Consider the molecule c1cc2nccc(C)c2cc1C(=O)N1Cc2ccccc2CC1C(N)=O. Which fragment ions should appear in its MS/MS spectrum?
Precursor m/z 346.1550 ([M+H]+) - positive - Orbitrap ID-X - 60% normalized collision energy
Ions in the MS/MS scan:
strong (>30%): 142.0652 [C10H8N+] 143.0730 [C10H9N+] 144.0808 [C10H10N+] 170.0601 [C11H8NO+] 172.0758 [C11H10NO+]
medium (5-30%): 175.0630 [C10H9NO2+] 187.0867 [C11H11N2O+] 188.0708 [C11H10NO2+]
